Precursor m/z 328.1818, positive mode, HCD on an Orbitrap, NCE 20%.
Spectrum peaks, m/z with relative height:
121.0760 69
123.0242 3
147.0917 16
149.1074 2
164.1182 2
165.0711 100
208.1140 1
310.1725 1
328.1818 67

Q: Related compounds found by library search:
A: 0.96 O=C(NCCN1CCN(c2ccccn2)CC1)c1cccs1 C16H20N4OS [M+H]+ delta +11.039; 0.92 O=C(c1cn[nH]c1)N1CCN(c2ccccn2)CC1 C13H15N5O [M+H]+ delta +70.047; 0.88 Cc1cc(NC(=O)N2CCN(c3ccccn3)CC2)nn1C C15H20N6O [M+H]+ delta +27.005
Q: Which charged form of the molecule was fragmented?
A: [M+H]+
Q: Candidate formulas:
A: C19H22FN3O (-0.5 ppm), C22H21N3 (+3.0 ppm), C15H31Cl2NO2 (+4.1 ppm), C14H31ClNO3P (+4.6 ppm); 15 CHNOPSFCl formulas within 5 ppm
Q: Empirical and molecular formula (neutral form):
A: C19H22FN3O
Q: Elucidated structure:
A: O=C(CCCN1CCN(c2ccccn2)CC1)c1ccc(F)cc1
Q: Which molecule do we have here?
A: Azaperone
